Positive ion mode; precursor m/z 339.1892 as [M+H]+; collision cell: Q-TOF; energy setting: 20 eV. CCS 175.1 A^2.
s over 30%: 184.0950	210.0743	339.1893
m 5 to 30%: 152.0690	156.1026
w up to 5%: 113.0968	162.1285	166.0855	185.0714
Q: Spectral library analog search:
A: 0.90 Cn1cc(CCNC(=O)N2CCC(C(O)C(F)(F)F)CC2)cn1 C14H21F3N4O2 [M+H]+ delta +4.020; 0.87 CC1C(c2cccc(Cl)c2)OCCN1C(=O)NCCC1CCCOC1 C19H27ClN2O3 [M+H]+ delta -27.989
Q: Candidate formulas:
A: C15H25F3N2O3 (+0.6 ppm), C10H26N8O3S (-8.7 ppm), C18H30N2S2 (-9.2 ppm); 33 CHNOPSFCl formulas within 10 ppm
Q: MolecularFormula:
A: C15H25F3N2O3
Q: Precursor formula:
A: C15H26F3N2O3+
Q: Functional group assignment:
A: methoxy; urea; piperidine; trifluoromethyl
Q: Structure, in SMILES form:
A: COC1(C(F)(F)F)CCN(C(=O)NCCC2CCOCC2)CC1
